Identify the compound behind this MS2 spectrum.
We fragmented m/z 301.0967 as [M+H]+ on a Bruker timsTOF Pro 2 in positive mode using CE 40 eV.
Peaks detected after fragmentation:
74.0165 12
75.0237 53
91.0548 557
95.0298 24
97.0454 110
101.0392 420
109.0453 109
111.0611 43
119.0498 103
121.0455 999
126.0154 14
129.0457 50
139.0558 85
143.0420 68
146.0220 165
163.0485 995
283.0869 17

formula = C14H12F4N2O
smiles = OCC(Nc1ccc(C(F)(F)F)cn1)c1cccc(F)c1
